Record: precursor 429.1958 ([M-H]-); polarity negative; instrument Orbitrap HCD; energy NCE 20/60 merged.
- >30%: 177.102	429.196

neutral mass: 430.2039
formula: C22H30N4O3S
name: N-(1-BENZYLPIPERIDIN-4-YL)-2-ETHYL-1-OXO-1H,2H,3H,4H,5H-PYRROLO[1,2-A][1,4]DIAZEPINE-8-SULFONAMIDE
smiles: CCN1CCCn2cc(S(=O)(=O)NC3CCN(Cc4ccccc4)CC3)cc2C1=O
